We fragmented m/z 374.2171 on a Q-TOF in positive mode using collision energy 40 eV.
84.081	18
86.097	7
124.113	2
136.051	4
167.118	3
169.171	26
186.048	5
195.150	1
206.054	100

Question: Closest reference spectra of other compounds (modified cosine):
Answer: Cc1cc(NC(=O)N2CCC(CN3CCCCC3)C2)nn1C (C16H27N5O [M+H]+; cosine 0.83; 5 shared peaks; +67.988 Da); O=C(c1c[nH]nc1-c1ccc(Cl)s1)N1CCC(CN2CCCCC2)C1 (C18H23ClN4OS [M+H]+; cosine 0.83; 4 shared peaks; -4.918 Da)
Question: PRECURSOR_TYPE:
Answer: [M+H]+
Question: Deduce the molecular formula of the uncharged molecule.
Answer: C17H26F3N5O
Question: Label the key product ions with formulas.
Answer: 206.054 C7H7F3N3O+; 186.048 C7H6F2N3O+; 169.171 C10H21N2+; 86.097 C5H12N+; 84.081 C5H10N+
Question: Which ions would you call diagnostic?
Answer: 84.081 = tetrahydropyridinium (piperidine type)
Question: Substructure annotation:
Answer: tertiary amine, urea, piperidine, pyrazole, trifluoromethyl
Question: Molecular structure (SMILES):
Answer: C1CCCN(C2CCN(C(=O)Nc3cc(C)n(CC(F)(F)F)n3)CC2)C1
